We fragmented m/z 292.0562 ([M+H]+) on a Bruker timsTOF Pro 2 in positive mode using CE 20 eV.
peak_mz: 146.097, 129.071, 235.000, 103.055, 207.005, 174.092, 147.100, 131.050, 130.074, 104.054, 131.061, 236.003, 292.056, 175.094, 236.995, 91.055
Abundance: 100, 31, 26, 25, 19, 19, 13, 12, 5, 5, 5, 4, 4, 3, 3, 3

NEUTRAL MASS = 291.0500
CANDIDATE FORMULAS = C13H13N3OS2 (-3.7 ppm), C13H10FN3O2S (+3.9 ppm), C7H11Cl2N9 (-8.7 ppm), C9H19Cl2NO3S (+9.1 ppm); 53 CHNOPSFCl formulas within 10 ppm
FORMULA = C13H13N3OS2
FRAGMENTS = 235.000 C10H7N2OS2+, 207.005 C9H7N2S2+, 174.092 C11H12NO+, 146.097 C10H12N+, 103.055 C8H7+
NAME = N-cyclopropyl-2-phenyl-2-(1,3,4-thiadiazol-2-ylsulfanyl)acetamide
SMILES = O=C(NC1CC1)C(Sc1nncs1)c1ccccc1
